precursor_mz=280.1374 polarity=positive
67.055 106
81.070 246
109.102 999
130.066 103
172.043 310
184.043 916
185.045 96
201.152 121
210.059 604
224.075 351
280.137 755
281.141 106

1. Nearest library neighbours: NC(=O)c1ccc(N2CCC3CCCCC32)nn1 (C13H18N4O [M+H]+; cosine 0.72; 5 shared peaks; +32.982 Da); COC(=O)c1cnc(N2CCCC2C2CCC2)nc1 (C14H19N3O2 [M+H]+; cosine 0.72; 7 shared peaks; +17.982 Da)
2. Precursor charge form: [M+H-H2O]+
3. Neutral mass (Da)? 297.1399
4. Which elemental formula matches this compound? C15H23NO3S
5. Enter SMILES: CC(C)C(O)C1(CNc2ccccc2S(C)(=O)=O)CC1
6. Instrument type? Bruker timsTOF Pro 2
7. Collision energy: 20 eV
8. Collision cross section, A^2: 168.0
